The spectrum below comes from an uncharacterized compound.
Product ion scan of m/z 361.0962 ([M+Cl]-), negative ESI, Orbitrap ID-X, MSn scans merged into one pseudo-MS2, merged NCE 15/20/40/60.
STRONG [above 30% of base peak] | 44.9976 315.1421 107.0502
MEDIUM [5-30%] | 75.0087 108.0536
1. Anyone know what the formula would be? C18H18N2O4
2. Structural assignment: o1cccc1C(CNC(=O)Nc1cccc(OC)c1)c1ccco1
